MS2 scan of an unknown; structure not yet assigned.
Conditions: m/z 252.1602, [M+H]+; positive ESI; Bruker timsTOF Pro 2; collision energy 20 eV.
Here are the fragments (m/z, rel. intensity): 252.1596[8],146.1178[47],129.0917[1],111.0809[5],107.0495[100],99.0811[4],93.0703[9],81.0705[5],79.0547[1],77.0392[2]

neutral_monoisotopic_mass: 251.1521
Any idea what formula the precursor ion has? C14H22NO3+
Assign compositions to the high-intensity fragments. 146.1178 C7H16NO2+; 107.0495 C7H7O+; 93.0703 C7H9+
Formula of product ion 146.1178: C7H16NO2+
Product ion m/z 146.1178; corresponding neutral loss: C7H6O
Diagnostic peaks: 107.0495 = hydroxybenzyl, 77.0392 = phenyl
What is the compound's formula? C14H21NO3
Count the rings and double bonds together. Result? 5
Substructures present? phenol; alcohol; secondary amine; benzene ring
Predicted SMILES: OCCC1(NCc2ccc(O)cc2)CCOCC1
